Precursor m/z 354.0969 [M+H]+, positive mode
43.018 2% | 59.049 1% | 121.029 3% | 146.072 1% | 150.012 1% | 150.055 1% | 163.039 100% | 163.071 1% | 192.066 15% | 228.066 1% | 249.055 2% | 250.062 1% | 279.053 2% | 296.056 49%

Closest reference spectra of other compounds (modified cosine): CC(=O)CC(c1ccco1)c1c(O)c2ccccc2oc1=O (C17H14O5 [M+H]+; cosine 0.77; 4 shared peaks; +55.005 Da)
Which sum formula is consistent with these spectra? C19H15NO6
Proposed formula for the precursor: C19H16NO6+
What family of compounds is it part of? Hydroxycoumarins
Identify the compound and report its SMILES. c1ccc2c(O)c(C(CC(C)=O)c3ccc([N+](=O)[O-])cc3)c(=O)oc2c1
Record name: Acenocoumarol
Which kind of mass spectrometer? Orbitrap ID-X
Energy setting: NCE 30%
